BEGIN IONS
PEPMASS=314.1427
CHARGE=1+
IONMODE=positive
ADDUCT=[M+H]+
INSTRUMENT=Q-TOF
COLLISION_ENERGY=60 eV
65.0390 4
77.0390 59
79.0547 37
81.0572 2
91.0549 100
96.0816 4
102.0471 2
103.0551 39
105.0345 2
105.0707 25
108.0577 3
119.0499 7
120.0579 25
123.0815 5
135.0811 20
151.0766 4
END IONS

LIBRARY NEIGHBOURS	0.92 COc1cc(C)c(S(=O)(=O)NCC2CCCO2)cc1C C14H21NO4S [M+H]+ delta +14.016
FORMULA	C15H23NO4S
FRAGMENTS	120.0579 C8H8O+, 103.0551 C8H7+, 91.0549 C7H7+, 79.0547 C6H7+, 77.0390 C6H5+
SMILES	COc1cc(C)c(S(=O)(=O)N2CC(C)C(CO)C2)cc1C
